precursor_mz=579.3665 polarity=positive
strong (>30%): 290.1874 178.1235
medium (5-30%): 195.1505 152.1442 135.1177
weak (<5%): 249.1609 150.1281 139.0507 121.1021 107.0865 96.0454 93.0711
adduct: [2M+H]+
formula: C16H23N3O2
smiles: Cc1cc(CNC(=O)N2CC3C4CCC(CC4)C3C2)on1
instrument: Bruker timsTOF Pro 2
collision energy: 60 eV
ccs: 237.6
